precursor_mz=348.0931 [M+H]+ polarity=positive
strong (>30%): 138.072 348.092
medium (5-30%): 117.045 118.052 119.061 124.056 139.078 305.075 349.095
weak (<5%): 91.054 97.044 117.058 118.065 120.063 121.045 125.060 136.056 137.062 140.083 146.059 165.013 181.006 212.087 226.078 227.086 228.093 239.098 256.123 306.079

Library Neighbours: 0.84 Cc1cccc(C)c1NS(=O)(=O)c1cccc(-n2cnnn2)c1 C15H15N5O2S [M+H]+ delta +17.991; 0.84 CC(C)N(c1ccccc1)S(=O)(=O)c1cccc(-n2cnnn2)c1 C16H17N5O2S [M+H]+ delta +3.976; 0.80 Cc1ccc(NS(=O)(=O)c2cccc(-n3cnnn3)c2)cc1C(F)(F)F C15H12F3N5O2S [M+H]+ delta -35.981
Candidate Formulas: C9H13F4N5O5 (+1.6 ppm), C13H17NO10 (+1.7 ppm), C15H14FN5O2S (+1.7 ppm), C15H9N9O2 (-6.0 ppm), C18H16F2NO2P (-8.2 ppm); 86 CHNOPSFCl formulas within 10 ppm
Formula: C15H14FN5O2S
Fragments: 138.072 C8H9FN+, 136.056 C8H7FN+, 124.056 C7H7FN+
Groups: aniline nitrogen; sulfonamide; benzene ring; aryl fluoride
Smiles: CCN(c1cccc(F)c1)S(=O)(=O)c1cccc(-n2cnnn2)c1
Instrument: Bruker timsTOF Pro 2
Collision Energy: 20 eV
Ccs: 178.9
